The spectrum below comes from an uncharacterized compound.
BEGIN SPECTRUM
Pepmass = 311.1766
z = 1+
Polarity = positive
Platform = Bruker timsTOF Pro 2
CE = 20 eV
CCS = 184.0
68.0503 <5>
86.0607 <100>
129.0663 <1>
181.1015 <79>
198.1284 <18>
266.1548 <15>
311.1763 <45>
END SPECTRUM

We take [M+H]+, so the intact neutral weighs 311.1766 - 1.0073 = 310.1693 Da.
25 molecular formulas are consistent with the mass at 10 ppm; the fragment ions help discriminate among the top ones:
C19H22N2O2 +3.9 ppm, 52%
C9H20F2N8O2 +5.1 ppm, 52%
C11H26N4O4S +6.0 ppm, 44%
C14H20F2N6 -7.8 ppm, 45%
C12H19FN8O +8.8 ppm, 45%
Candidate C19H22N2O2 preferred (+3.9 ppm, RDBE 10); candidates such as C9H20F2N8O2 achieve the same coverage only with more heteroatom kinds.
Top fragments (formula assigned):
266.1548 C18H20NO+, loss of formamide (or NH3 + CO) (CH3NO)
198.1284 C14H16N+, loss of C5H7NO2
181.1015 C14H13+, loss of C5H10N2O2
86.0607 C4H8NO+, loss of C15H15NO
68.0503 C4H6N+, loss of C15H17NO2
Pieces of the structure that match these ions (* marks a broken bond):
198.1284 *NCc1cccc(-c2cccc(C)c2)c1
181.1015 *Cc1cccc(-c2cccc(C)c2)c1
86.0607 *C1CC(O)CN1
68.0503 *C1CNC(*)C1
What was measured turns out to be Cc1cccc(-c2cccc(CNC(=O)C3CC(O)CN3)c2)c1, i.e. C19H22N2O2.
